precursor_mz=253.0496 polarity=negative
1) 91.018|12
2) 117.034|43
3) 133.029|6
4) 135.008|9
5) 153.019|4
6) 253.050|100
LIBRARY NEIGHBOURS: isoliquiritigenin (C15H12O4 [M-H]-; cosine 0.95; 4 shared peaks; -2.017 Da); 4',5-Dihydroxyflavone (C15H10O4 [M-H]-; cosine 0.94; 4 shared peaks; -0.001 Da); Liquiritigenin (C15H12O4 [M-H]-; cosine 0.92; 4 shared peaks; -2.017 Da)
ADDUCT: [M-H]-
NEUTRAL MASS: 254.0579
CANDIDATE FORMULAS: C10H11ClN4O2 (-0.7 ppm), C5H12Cl2N8 (+2.7 ppm), C15H10O4 (-4.1 ppm); 16 CHNOPSFCl formulas within 5 ppm
FORMULA: C15H10O4
FRAGMENTS: 133.029 C8H5O2-; 117.034 C8H5O-; 91.018 C6H3O-
RDBE: 11
CLASS: Flavonoids / Flavones
NAME: 7,4'-Dihydroxyflavone
SMILES: O=c1cc(-c2ccc(O)cc2)oc2cc(O)ccc12
MAIN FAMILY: Fabaceae
INSTRUMENT: Orbitrap ID-X
COLLISION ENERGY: stepped or merged NCE 20/45/60
